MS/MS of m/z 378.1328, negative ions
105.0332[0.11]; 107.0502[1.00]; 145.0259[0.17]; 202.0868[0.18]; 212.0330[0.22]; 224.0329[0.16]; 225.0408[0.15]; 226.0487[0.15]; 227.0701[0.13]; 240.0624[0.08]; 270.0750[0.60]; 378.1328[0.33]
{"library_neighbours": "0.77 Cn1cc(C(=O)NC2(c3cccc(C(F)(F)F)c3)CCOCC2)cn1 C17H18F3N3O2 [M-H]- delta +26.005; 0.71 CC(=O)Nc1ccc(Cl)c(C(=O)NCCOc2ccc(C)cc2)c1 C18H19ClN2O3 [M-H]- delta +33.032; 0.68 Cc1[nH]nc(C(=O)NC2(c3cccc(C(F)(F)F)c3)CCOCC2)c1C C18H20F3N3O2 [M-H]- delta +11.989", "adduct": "[M-H]-", "neutral_mass": "379.1395", "formula": "C20H20F3NO3", "fragments": "270.0750 C13H11F3NO2-, 226.0487 C11H7F3NO-, 225.0408 C11H6F3NO-, 224.0329 C11H5F3NO-, 212.0330 C10H5F3NO-, 202.0868 C12H12NO2-, 145.0259 C7H4F3-, 107.0502 C7H7O-", "rdbe": "10", "smiles": "O=C(NC1(c2cccc(C(F)(F)F)c2)CCOCC1)c1occ2c1CCC2", "instrument": "Bruker timsTOF Pro 2", "collision_energy": "40 eV", "ccs": "190.2"}
